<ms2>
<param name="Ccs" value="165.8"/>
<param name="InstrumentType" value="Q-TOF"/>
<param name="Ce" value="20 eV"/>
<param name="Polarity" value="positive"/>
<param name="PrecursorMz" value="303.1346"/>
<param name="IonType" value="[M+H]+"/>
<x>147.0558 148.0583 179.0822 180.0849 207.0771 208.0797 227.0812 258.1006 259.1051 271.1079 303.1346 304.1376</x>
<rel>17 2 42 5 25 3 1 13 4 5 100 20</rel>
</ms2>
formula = C16H18N2O4
smiles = c1ccc(C(=O)OC)c(N2CCOC(c3ccc(C)o3)C2)n1
name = methyl 2-[2-(5-methylfuran-2-yl)morpholin-4-yl]pyridine-3-carboxylate
